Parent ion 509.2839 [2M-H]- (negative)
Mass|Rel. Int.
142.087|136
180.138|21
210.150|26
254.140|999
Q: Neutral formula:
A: C13H21NO4
Q: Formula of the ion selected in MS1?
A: C26H41N2O8-
Q: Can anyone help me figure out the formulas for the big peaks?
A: 254.140 C13H20NO4-; 142.087 C7H12NO2-
Q: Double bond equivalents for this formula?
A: 4
Q: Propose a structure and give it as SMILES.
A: C(C(=O)O)C1CCN(C(=O)CC2CCCO2)CC1
Q: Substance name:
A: 2-{1-[2-(oxolan-2-yl)acetyl]piperidin-4-yl}acetic acid
Q: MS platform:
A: Bruker timsTOF Pro 2
Q: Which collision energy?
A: 40 eV
Q: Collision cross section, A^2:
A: 232.8
